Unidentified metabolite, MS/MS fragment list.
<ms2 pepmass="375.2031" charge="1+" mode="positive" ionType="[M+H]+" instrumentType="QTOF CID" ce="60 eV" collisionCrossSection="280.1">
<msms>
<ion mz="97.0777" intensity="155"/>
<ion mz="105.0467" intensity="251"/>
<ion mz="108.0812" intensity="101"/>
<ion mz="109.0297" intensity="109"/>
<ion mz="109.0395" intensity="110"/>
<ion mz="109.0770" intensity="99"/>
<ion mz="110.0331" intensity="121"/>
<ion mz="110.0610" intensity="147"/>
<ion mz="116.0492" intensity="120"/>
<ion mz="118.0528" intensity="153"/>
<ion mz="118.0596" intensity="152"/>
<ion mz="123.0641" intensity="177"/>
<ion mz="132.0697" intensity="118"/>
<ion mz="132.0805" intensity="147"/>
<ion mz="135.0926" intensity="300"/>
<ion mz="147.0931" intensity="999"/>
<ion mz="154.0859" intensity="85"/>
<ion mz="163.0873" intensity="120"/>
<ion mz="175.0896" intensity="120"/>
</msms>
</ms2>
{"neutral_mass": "374.1954", "precursor_ion": "C19H27N4O4+", "formula": "C19H26N4O4", "rdbe": "9", "smiles": "COCCN1C(=O)CC(CNC(=O)c2cocc2C)C1c1cnn(C)c1C"}
